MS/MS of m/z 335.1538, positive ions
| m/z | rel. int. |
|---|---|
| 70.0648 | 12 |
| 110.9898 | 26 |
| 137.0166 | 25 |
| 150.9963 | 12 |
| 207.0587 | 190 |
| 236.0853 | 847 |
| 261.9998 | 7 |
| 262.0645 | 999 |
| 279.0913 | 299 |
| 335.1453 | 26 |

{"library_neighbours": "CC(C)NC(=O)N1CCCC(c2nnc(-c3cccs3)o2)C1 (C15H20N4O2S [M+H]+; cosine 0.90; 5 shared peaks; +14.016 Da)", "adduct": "[M+H]+", "candidate_formulas": "C16H28ClO3P (+0.2 ppm), C16H22N4O2S (+0.5 ppm), C15H24ClFN2O3 (+1.7 ppm), C15H27ClN2O2S (-4.9 ppm); 27 CHNOPSFCl formulas within 5 ppm", "formula": "C16H22N4O2S", "fragments": "279.0913 C12H15N4O2S+; 262.0645 C12H12N3O2S+; 236.0853 C11H14N3OS+; 207.0587 C10H11N2OS+", "neutral_losses": "C4H8 (butene) to 279.0913", "smiles": "CC(C)(C)NC(=O)N1CCCC(c2nnc(-c3ccsc3)o2)C1", "instrument": "Orbitrap ID-X", "collision_energy": "NCE 30"}
